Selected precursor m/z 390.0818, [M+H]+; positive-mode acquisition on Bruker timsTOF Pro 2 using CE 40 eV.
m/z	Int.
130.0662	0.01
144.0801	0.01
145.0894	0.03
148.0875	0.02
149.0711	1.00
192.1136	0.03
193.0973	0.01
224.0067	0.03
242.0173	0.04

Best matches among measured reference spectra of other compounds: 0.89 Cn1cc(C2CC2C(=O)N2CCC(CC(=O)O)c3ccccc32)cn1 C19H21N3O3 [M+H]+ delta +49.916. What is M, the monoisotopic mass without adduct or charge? 389.0739. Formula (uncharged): C18H20BrN3O2. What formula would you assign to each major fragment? 242.0173 C10H13BrNO+, 149.0711 C8H9N2O+. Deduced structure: O=C(c1[nH]nc2c1CCCC2)N1CCOC(c2cccc(Br)c2)C1.
